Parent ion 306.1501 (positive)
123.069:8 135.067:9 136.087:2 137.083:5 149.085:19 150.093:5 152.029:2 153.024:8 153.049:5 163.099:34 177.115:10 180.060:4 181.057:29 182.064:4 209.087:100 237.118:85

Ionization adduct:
[M+H]+
Possible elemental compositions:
C13H19N7S (+1.8 ppm), C11H21FN5O2P (+3.7 ppm), C20H19NO2 (+4.1 ppm), C15H19F4NO (+8.3 ppm); 27 CHNOPSFCl formulas within 10 ppm
What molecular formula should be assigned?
C13H19N7S
Calculated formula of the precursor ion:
C13H20N7S+
Fragment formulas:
237.118 C11H17N4S+, 209.087 C9H13N4S+, 163.099 C8H11N4+
Deduced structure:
c1cn(CCCNc2cc(N3CCSCC3)ncn2)nn1
Instrument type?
Bruker timsTOF Pro 2
CE:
40 eV
Collision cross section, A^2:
172.8
